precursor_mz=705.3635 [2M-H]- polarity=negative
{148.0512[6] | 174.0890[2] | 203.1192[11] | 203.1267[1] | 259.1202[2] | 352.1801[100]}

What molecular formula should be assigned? C19H23N5O2
What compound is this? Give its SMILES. O=C(Nc1ccccc1)C1CCCN(C(=O)C2CCc3[nH]nnc3C2)C1
Instrument: Bruker timsTOF Pro 2
Collision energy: stepped 20/40/60 eV
CCS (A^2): 264.8
